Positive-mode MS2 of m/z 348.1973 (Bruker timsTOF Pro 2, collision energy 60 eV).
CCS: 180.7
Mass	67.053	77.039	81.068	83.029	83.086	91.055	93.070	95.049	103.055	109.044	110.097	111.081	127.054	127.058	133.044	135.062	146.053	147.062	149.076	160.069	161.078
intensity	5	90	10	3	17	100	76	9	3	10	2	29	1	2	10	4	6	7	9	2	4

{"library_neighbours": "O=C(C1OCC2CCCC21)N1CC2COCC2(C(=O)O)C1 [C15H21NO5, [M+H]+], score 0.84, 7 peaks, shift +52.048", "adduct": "[M+H]+", "formula": "C20H26FNO3", "diagnostic_ions": "109.044 = fluorobenzyl; 77.039 = phenyl", "groups": "amide; benzene ring; aryl fluoride", "smiles": "CC1(C(=O)NCC2(c3cccc(F)c3)CCOCC2)CC2CCC1O2"}
